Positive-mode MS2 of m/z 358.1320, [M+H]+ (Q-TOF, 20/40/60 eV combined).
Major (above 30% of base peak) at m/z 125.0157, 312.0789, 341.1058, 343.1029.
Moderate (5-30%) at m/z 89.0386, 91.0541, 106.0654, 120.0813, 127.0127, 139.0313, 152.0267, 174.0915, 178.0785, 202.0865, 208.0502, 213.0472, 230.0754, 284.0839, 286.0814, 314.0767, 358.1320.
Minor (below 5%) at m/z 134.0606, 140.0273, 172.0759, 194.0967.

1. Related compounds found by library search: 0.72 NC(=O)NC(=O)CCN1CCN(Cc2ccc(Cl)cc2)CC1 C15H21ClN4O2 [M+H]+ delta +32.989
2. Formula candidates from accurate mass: C14H17F2N5O4 (-0.4 ppm), C10H22ClFN7O2P (+0.6 ppm), C19H20ClN3O2 (+0.9 ppm), C15H21FN3O4P (-1.8 ppm), C20H15N5O2 (+6.0 ppm); 72 CHNOPSFCl formulas within 10 ppm
3. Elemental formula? C19H20ClN3O2
4. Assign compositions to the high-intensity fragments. 341.1058 C19H18ClN2O2+, 312.0789 C18H15ClNO2+, 284.0839 C17H15ClNO+, 202.0865 C12H12NO2+, 152.0267 C8H7ClN+, 125.0157 C7H6Cl+, 120.0813 C8H10N+, 106.0654 C7H8N+
5. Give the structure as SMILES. NCc1cccc(NC(=O)C2CC(=O)N(Cc3ccccc3Cl)C2)c1
